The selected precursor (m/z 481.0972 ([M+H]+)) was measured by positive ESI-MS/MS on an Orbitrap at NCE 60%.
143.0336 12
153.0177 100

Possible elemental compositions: C21H20O13 (-1.0 ppm), C17H18FN8O4PS (+1.2 ppm), C18H21ClN8O2S2 (-3.8 ppm); 245 CHNOPSFCl formulas within 5 ppm. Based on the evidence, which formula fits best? C21H20O13. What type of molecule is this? Benzenoids / Benzene and substituted derivatives. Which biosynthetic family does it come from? Shikimates and Phenylpropanoids; Coumarins; Isocoumarins. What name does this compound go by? 11-o-Galloylbergenin. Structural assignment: COc1c(O)cc2c(c1O)C1OC(COC(=O)c3cc(O)c(O)c(O)c3)C(O)C(O)C1OC2=O. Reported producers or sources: Peltophorum africanum, Mallotus japonicus and 5 more.
